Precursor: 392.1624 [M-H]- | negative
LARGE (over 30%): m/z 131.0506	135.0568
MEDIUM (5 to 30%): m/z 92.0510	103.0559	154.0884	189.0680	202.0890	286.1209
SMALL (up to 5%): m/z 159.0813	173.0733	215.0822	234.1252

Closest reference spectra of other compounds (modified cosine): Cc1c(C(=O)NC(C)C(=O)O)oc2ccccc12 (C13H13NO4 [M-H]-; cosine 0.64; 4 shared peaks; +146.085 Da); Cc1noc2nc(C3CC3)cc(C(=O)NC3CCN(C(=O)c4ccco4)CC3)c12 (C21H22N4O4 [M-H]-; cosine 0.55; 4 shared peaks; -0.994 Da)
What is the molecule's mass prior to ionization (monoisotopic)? 393.1689
What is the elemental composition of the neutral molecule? C22H23N3O4
Which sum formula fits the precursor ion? C22H22N3O4-
Which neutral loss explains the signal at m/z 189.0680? C12H13NO2
Q: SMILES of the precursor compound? O=C(CCN(CC)C(=O)C1=Cc2ccccc2OC1)Nc1ccc(C(N)=O)cc1
Instrument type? Bruker timsTOF Pro 2
Collision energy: 40 eV
Collision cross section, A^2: 201.0
